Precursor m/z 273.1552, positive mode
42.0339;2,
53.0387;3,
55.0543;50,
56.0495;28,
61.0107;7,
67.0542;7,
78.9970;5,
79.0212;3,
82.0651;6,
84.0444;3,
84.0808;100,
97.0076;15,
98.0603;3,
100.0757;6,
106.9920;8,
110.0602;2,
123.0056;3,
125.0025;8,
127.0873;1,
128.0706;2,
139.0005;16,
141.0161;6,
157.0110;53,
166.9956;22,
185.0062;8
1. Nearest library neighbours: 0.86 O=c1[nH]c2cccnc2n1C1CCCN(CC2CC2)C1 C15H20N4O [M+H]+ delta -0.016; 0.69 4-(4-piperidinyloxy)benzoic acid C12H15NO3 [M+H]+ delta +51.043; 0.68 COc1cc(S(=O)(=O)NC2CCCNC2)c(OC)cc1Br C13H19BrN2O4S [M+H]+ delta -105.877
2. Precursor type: [M+H]+
3. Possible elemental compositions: C9H22F2N4OS (-1.2 ppm), C11H20N4O4 (-2.0 ppm), C12H21FN4S (+3.0 ppm); 4 CHNOPSFCl formulas within 5 ppm
4. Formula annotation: C11H20N4O4
5. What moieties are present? carboxylic acid; primary amine; carbamate
6. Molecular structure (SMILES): CC1(CCOC(=O)NCCCCC(N)C(=O)O)N=N1
7. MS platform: Orbitrap ID-X
8. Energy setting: NCE 60%
